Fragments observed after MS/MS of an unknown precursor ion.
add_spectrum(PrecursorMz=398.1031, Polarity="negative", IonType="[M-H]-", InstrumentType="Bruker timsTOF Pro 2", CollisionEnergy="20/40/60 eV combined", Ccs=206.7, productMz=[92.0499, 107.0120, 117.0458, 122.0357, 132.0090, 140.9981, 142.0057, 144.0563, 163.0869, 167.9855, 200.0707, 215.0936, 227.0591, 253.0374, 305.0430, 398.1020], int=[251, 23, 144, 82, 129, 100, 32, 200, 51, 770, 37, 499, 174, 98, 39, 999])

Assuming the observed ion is [M-H]-, M is 398.1031 + 1.0073 = 399.1104 Da.
formula_candidates=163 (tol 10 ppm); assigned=C19H18ClN5O3; error=+1.4 ppm; rdbe=13
How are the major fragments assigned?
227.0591 C10H12ClN2O2-, loss of C9H5N3O
215.0936 C11H11N4O-, loss of C8H6ClNO2
167.9855 C7H3ClNO2-, loss of C12H14N4O
144.0563 C8H6N3-, loss of C11H11ClN2O3
132.0090 C7H2NO2-, loss of C12H15ClN4O
122.0357 C5H4N3O-, loss of C14H13ClN2O2
92.0499 C6H6N-, loss of C13H11ClN4O3
Record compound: N-(5-chloro-2-methoxyphenyl)-2-[N-methyl-1-(2-phenyl-2H-1,2,3-triazol-4-yl)formamido]acetamide [C19H18ClN5O3] c1cccc(-n2ncc(C(=O)N(C)CC(=O)Nc3cc(Cl)ccc3OC)n2)c1
